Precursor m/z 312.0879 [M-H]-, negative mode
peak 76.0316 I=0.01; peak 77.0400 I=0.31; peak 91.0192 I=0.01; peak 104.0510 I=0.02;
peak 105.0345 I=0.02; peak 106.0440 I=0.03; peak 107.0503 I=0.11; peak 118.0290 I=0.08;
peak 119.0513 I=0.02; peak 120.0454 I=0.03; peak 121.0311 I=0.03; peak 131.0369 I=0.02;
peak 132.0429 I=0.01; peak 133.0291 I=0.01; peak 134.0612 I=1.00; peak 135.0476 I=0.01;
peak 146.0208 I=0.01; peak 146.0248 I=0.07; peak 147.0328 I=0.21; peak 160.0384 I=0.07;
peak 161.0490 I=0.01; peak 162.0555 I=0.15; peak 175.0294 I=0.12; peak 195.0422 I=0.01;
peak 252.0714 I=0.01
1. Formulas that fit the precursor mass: C17H15NO5 (+0.5 ppm), C12H15F4NO4 (+4.6 ppm), C8H17F5N3O2P (-8.6 ppm), C12H19Cl2F2N3 (+8.8 ppm), C9H17ClF5N3O (-9.1 ppm); 52 CHNOPSFCl formulas within 10 ppm
2. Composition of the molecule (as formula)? C17H15NO5
3. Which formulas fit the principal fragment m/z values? 175.0294 C9H5NO3-; 147.0328 C8H5NO2-; 134.0612 C8H8NO-; 107.0503 C7H7O-; 77.0400 C6H5-
4. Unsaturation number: 11
5. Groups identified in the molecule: carboxylic acid, amide, benzene ring
6. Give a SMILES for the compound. CN(Cc1ccc2c(c1)OCO2)C(=O)c1cccc(C(=O)O)c1
7. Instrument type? Bruker timsTOF Pro 2
8. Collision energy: 40 eV
9. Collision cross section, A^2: 178.2
